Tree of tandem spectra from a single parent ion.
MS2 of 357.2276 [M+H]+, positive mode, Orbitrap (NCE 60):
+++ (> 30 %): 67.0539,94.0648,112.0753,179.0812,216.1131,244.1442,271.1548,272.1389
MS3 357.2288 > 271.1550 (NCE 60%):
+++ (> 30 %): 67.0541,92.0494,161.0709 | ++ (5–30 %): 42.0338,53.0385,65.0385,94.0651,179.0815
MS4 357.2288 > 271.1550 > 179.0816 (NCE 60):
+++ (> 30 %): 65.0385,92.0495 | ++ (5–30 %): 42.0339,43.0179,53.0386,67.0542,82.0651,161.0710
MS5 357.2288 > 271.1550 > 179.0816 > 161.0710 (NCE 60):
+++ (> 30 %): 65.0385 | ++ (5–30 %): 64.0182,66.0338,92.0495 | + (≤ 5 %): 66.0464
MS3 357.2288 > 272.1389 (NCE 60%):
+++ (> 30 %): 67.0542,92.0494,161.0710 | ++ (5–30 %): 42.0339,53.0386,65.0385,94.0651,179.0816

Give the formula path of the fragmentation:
C20H29N4O2+ -(C5H10O)-> C15H19N4O+
C20H29N4O2+ -(C5H11N)-> C15H18N3O2+
Question: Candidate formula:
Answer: C20H28N4O2
Question: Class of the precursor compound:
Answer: Organoheterocyclic compounds / Furo2,3-dpyrimidines
Question: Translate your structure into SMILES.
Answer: Cc1nc(N2CCCC(C(=O)NC3CCCC3)C2)c2c(C)c(C)oc2n1
Question: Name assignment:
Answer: N-CYCLOPENTYL-1-{2,5,6-TRIMETHYLFURO[2,3-D]PYRIMIDIN-4-YL}PIPERIDINE-3-CARBOXAMIDE
